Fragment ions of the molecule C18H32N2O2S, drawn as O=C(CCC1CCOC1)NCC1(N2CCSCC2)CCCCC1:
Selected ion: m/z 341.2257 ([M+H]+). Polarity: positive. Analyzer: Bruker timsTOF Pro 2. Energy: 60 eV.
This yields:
67.0544 (28, C5H7+), 76.0216 (21, C2H6NS+), 81.0700 (22, C6H9+), 83.0492 (91, C5H7O+), 93.0700 (17, C7H9+), 95.0858 (100, C7H11+), 104.0532 (43, C4H10NS+), 112.1126 (22, C7H14N+)
